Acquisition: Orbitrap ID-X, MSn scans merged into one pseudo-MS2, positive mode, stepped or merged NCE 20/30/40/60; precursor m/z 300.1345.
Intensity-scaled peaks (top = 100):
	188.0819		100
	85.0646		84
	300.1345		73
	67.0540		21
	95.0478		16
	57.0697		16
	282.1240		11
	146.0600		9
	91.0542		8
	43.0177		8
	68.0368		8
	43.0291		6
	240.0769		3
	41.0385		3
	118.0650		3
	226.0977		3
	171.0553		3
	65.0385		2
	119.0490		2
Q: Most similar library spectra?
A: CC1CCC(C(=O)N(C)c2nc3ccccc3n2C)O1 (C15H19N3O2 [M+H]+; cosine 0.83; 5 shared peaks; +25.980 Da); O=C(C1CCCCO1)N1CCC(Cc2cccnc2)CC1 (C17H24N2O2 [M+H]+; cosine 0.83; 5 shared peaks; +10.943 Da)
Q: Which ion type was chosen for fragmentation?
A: [M+H]+
Q: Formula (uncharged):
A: C16H17N3O3
Q: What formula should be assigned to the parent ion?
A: C16H18N3O3+
Q: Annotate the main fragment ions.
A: 282.1240 C16H16N3O2+; 188.0819 C10H10N3O+; 95.0478 C4H5N3+; 85.0646 C5H9O+; 68.0368 C3H4N2+; 67.0540 C5H7+; 57.0697 C4H9+; 43.0177 C2H3O+
Q: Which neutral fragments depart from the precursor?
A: H2O (water) to 282.1240
Q: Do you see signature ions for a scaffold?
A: 57.0697 = butyl cation
Q: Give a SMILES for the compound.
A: O=C(Nc1ncc(Oc2ccccc2)cn1)C1CCCCO1
